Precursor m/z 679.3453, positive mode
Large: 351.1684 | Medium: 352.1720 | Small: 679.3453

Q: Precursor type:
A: [2M+Na]+
Q: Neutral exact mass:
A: 328.1787
Q: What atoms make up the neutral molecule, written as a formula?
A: C19H24N2O3
Q: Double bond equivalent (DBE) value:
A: 9
Q: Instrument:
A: Bruker timsTOF Pro 2
Q: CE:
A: 20 eV
Q: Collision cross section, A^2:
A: 257.0
